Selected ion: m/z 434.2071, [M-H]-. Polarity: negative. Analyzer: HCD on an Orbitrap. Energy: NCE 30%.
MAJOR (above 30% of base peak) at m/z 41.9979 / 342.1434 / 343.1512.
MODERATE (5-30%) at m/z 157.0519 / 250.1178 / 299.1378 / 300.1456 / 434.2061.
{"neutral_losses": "C7H8 (toluene) to 342.1434", "formula": "C25H29N3O4", "smiles": "O(Cc1ccccc1)c1ccc(C2NC(=O)NC3=C2C(=O)N(CCCOC(C)C)C3)cc1"}
